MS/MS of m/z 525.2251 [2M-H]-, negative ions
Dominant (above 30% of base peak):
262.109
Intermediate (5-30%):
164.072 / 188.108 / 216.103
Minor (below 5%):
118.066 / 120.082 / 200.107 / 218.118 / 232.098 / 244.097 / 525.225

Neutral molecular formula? C14H17NO4
Key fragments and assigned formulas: 262.109 C14H16NO4-; 232.098 C13H14NO3-; 218.118 C13H16NO2-; 216.103 C13H14NO2-; 188.108 C12H14NO-; 164.072 C9H10NO2-; 120.082 C8H10N-
Connectivity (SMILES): O=C(O)CCc1cccc(NC(=O)C2CCOC2)c1
Which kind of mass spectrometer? Bruker timsTOF Pro 2
Energy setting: 20/40/60 eV combined
Collision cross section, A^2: 226.0
